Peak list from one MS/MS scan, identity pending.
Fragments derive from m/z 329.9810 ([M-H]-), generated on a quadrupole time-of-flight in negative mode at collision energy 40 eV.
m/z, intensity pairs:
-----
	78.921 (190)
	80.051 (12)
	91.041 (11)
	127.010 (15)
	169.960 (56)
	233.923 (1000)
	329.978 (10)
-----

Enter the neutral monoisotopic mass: 330.9878. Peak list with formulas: 233.923 C6H5BrNO2S-; 78.921 Br-. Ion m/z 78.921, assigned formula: Br-. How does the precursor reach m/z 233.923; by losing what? C6H8O. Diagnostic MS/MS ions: 78.921 = bromide. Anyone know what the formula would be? C12H14BrNO3S. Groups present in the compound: alcohol, sulfonamide, benzene ring, aryl bromide. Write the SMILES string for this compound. O=S(=O)(NC1C=CC(CO)C1)c1ccc(Br)cc1.
